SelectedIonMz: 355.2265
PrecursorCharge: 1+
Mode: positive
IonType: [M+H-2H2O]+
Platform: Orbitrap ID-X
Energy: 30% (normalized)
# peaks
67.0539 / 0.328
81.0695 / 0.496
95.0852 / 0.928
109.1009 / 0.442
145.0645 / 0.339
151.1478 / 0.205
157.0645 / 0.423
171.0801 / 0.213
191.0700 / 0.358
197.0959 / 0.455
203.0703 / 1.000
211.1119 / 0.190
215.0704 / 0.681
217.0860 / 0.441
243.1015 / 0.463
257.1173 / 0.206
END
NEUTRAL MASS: 390.2406
CANDIDATE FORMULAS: C13H32F2N6O5 (+0.3 ppm), C23H34O5 (-0.7 ppm), C19H30F4N4 (-0.8 ppm), C24H30N4O (-4.1 ppm); 18 CHNOPSFCl formulas within 5 ppm
FORMULA: C23H34O5
FRAGMENTS: 215.0704 C13H11O3+; 203.0703 C12H11O3+; 95.0852 C7H11+
CLASS: Phenoxyacetic acid derivatives
SMILES: CCCCCC(O)CCC1C(O)CC2Cc3c(cccc3OCC(=O)O)CC21
NAME: Treprostinil
